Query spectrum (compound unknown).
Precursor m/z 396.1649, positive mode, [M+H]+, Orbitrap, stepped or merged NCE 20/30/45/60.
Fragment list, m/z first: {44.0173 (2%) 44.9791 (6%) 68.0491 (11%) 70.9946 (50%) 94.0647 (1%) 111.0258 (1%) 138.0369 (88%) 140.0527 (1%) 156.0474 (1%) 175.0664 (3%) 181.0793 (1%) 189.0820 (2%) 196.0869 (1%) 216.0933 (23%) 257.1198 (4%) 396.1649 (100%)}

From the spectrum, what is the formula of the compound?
C21H22FN5S
Propose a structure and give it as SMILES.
Fc1c(-c2ccccc2)ncnc1N1CCN(Cc2csc(C3CC3)n2)CC1
